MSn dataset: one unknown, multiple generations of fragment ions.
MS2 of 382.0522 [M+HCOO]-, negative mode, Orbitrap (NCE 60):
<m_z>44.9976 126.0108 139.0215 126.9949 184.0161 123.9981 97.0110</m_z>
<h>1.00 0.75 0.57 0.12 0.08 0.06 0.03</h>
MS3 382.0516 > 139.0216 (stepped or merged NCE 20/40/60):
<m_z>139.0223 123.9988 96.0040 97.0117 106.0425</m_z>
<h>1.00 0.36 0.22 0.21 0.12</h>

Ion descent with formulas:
C17H17ClNO5S- -(C10H10ClNO4)-> C7H7OS-
{"formula": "C16H16ClNO3S", "smiles": "CC(=O)c1ccc(CCNC(=O)COc2ccc(Cl)cc2)s1"}
